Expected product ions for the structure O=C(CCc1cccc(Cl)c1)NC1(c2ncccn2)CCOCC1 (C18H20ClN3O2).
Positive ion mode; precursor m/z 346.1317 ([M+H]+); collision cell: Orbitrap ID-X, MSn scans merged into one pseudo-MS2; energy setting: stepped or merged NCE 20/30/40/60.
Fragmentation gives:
{63.0229 (3)(C5H3+)  64.0307 (3)(C5H4+)  91.0417 (6)(C6H5N+)  94.0525 (3)(C5H6N2+)  103.0540 (5)(C8H7+)  118.0525 (27)(C7H6N2+)  119.0603 (5)(C7H7N2+)  133.0759 (91)(C8H9N2+)  135.0552 (3)(C7H7N2O+)  135.0916 (11)(C8H11N2+)  139.0308 (9)(C8H8Cl+)  145.0760 (3)(C9H9N2+)  163.0866 (100)(C9H11N2O+)  180.1133 (6)(C9H14N3O+)  184.0527 (3)(C9H11ClNO+)  346.1316 (8)(C18H21ClN3O2+)}
